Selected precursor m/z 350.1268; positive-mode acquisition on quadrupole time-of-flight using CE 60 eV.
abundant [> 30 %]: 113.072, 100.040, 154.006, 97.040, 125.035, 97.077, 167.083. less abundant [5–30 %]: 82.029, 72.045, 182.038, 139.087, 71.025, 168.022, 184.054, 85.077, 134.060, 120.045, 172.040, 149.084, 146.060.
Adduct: [M+H]+
Top-ranked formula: C17H20ClN3O3
SMILES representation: CC1CN(C(=O)CCc2nnc(C(C)C)o2)c2cccc(Cl)c2O1
